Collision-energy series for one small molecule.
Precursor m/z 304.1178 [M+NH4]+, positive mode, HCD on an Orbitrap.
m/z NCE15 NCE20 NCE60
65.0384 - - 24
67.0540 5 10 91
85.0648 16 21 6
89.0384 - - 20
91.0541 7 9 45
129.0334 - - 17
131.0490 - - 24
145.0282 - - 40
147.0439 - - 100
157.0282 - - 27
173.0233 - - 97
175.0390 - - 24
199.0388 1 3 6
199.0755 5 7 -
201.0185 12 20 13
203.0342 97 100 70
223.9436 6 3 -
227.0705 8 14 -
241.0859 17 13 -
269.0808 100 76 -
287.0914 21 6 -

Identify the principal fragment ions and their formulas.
287.0914 C16H15O5+; 269.0808 C16H13O4+; 241.0859 C15H13O3+; 227.0705 C14H11O3+; 203.0342 C11H7O4+; 201.0185 C11H5O4+; 175.0390 C10H7O3+; 173.0233 C10H5O3+
Formula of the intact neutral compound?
C16H14O5
Class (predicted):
Phenylpropanoids and polyketides > Coumarins and derivatives > Furanocoumarins
Any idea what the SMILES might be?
CC1(C)OC1COc1c2occc2cc2ccc(=O)oc12
State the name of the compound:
Heraclenin
Which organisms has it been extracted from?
Prangos uloptera, Ammi majus, Stauranthus perforatus, among others
